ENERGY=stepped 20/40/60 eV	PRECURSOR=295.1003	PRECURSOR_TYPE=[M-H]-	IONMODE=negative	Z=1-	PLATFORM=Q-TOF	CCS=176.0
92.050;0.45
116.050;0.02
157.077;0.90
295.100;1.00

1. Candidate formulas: C16H13FN4O (+0.8 ppm), C15H17FO5 (+5.3 ppm), C10H15F3N4O3 (-6.9 ppm); 35 CHNOPSFCl formulas within 10 ppm
2. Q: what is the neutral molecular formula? C16H13FN4O
3. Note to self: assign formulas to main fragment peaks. 157.077 C10H9N2-
4. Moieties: amide, benzene ring, pyridine, pyrazole, aryl fluoride
5. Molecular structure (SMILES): Cc1cc(C(=O)Nc2ccc(F)nc2)nn1-c1ccccc1
